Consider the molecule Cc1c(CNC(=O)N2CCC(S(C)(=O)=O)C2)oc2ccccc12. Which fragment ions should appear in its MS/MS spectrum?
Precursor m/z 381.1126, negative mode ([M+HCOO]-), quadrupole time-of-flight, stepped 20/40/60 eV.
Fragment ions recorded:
**ABUNDANT [over 30%]** 78.986, 335.108
**LESS ABUNDANT [5 to 30%]** 133.066, 160.076, 203.082
**LOW ABUNDANCE [up to 5%]** 63.963, 131.050, 186.055
Collision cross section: 191.5
